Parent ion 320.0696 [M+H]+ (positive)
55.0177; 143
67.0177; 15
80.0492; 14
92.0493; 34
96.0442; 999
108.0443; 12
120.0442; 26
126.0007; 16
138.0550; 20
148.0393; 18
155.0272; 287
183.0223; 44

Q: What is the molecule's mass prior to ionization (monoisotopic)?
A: 319.0627
Q: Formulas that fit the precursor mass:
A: C12H15F2N3OS2 (-0.4 ppm), C11H17ClF3NO2S (+0.8 ppm), C14H13N3O4S (-1.1 ppm), C20H8F3N (+4.5 ppm); 37 CHNOPSFCl formulas within 5 ppm
Q: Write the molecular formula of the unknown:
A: C14H13N3O4S
Q: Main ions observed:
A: 183.0223 C7H7N2O2S+, 155.0272 C6H7N2OS+, 96.0442 C5H6NO+, 92.0493 C6H6N+
Q: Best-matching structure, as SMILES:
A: Cc1cc(=O)nc(SCC(=O)Nc2ccc3c(c2)OCO3)[nH]1
Q: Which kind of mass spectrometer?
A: Orbitrap ID-X
Q: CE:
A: NCE 60
